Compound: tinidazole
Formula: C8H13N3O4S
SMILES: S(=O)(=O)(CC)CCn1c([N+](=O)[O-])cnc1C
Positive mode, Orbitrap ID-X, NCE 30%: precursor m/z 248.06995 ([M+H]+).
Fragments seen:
strong (>30%): 121.03138 128.04506
medium (5-30%): 110.08345 248.07007
weak (<5%): 47.04891 82.05208 92.99997 108.06782 109.07545 202.07713
